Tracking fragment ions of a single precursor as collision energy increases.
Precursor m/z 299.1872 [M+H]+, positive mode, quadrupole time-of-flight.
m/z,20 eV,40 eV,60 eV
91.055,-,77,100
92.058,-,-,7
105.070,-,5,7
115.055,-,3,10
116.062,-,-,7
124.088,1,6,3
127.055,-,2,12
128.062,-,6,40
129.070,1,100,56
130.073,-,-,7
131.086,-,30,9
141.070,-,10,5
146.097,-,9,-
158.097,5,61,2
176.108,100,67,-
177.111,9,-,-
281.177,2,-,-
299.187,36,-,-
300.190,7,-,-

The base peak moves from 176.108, C11H14NO+, at the lowest energy to 91.055, C7H7+, at the highest.
Formula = C17H22N4O
Smiles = OC1CC(c2ccccc2)N(Cc2nnc3n2CCCC3)C1
